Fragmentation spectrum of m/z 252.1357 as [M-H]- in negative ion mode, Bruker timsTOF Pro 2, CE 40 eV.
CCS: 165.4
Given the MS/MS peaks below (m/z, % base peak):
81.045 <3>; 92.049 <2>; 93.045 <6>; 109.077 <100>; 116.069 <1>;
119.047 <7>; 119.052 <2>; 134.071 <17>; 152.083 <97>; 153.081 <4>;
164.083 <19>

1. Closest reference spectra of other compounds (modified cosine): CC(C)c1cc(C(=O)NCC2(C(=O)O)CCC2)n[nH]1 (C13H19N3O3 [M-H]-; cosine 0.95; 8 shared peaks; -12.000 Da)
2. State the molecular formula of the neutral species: C12H19N3O3
3. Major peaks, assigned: 164.083 C8H10N3O-, 152.083 C7H10N3O-, 109.077 C6H9N2-
4. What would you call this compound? 2,2-dimethyl-3-{[5-(propan-2-yl)-1H-pyrazol-3-yl]formamido}propanoic acid
5. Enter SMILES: OC(=O)C(C)(C)CNC(=O)c1cc(C(C)C)[nH]n1
